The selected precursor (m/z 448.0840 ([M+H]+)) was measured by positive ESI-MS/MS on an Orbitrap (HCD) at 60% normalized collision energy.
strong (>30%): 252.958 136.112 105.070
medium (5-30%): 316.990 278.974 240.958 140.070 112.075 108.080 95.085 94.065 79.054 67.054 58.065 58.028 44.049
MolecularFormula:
C18H21BrF3N3O2
Substructures:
lactam; aniline nitrogen; pyridine; piperidine; morpholine; pyrrolidine; trifluoromethyl
Inferred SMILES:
CC1OC2(CC3CCC(C2)N3c2ncc(C(F)(F)F)cc2Br)CN(C)C1=O
